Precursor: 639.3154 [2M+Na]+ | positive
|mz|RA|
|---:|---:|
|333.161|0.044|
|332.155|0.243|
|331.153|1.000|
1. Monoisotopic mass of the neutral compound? 308.1637
2. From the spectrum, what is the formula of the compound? C18H20N4O
3. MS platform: Bruker timsTOF Pro 2
4. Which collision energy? 40 eV
5. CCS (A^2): 241.4
